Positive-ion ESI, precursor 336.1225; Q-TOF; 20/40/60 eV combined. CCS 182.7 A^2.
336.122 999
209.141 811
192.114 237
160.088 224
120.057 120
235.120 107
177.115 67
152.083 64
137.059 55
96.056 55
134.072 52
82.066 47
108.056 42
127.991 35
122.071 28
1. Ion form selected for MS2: [M+H]+
2. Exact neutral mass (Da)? 335.1149
3. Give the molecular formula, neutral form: C15H18ClN5O2
4. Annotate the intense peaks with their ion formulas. 235.120 C11H15N4O2+, 209.141 C10H17N4O+, 192.114 C10H14N3O+, 152.083 C7H10N3O+, 96.056 C4H6N3+
5. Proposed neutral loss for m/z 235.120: C4H4ClN
6. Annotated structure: COC1CC(CNC(=O)c2cc(Cl)c[nH]2)N(c2ccncn2)C1
